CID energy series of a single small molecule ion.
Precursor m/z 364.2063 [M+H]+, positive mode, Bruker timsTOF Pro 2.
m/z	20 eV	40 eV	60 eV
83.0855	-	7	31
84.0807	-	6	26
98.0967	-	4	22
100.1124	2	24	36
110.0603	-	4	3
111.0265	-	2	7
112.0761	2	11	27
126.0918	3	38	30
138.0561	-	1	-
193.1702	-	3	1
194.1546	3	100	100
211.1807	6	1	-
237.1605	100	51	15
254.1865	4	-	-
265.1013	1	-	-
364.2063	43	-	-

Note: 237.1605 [C13H21N2O2+] is the top peak at low CE, replaced by 194.1546 [C12H20NO+] once the energy is high.
Question: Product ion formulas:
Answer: 237.1605 C13H21N2O2+, 194.1546 C12H20NO+, 126.0918 C7H12NO+, 112.0761 C6H10NO+, 100.1124 C6H14N+, 98.0967 C6H12N+, 84.0807 C5H10N+, 83.0855 C6H11+
Question: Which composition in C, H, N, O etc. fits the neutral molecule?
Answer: C19H29N3O2S
Question: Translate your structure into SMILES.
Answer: CC1CCCN(C(=O)C2CCN(C(=O)NCCc3cccs3)CC2)C1
